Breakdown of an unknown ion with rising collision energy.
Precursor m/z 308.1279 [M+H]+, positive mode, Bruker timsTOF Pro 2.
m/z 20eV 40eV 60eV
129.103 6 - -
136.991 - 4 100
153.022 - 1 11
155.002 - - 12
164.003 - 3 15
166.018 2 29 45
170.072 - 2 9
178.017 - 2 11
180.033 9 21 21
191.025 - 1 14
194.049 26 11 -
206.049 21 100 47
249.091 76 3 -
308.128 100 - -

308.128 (C14H19ClN5O+) is most intense at low collision energy but is overtaken by 136.991 (C6H2ClN2+) at high collision energy.
Assigned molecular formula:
C14H18ClN5O
Structure, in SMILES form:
CNC(=O)CN1CCCN(c2ncc(C#N)cc2Cl)CC1
